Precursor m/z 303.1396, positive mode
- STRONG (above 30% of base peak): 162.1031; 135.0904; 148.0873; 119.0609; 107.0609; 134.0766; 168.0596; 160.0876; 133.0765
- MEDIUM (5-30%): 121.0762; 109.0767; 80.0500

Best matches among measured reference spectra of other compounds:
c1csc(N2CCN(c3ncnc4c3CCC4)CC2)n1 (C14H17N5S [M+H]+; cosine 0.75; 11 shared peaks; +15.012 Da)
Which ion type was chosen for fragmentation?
[M+H]+
Which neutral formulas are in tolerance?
C9H22N2O9 (-0.7 ppm), C9H21F2N4O3P (+1.3 ppm), C18H19FO3 (+1.7 ppm), C14H18N6S (+3.2 ppm); 37 CHNOPSFCl formulas within 10 ppm
Formula:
C14H18N6S
Proposed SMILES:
Cc1nnc(N2CCN(c3ncnc4c3CCC4)CC2)s1
Instrument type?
Bruker timsTOF Pro 2
Collision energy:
60 eV
CCS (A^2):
167.3
